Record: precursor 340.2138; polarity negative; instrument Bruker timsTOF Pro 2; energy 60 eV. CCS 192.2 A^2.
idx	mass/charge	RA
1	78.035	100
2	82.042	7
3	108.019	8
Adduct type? [M-H]-
What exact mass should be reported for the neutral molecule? 341.2216
What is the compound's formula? C19H27N5O
Predicted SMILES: CCC(c1ccncc1)N(C)C(=O)Nc1ccnn1C1CCCCC1
